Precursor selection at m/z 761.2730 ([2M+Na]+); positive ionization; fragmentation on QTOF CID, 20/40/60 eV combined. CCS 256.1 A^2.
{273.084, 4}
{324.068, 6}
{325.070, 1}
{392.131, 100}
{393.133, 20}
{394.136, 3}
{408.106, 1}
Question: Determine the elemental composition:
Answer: C16H18F3N5O2
